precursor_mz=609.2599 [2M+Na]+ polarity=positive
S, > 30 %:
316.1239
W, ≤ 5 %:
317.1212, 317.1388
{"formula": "C12H18F3N3O2", "instrument": "Bruker timsTOF Pro 2", "collision_energy": "60 eV", "ccs": "219.8"}
